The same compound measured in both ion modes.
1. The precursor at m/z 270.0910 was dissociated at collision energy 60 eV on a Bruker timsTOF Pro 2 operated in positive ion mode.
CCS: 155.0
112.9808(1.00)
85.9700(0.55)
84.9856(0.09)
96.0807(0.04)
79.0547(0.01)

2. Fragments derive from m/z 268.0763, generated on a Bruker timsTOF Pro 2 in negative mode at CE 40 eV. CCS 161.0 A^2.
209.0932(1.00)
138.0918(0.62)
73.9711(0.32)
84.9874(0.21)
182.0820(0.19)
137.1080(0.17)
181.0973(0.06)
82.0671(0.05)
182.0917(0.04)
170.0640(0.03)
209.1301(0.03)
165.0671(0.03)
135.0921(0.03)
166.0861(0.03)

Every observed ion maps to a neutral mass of 269.0837 from 270.0910 as [M+H]+, 269.0836 from 268.0763 as [M-H]-.
{"formula": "C11H15N3O3S", "fragments": "from the [M-H]- precursor, 182.0820 C9H12NO3-; 138.0918 C8H12NO-; 84.9874 C2HN2S-; 82.0671 C5H8N-", "smiles": "O=C(O)CCC1CCCN(C(=O)c2cnsn2)C1"}
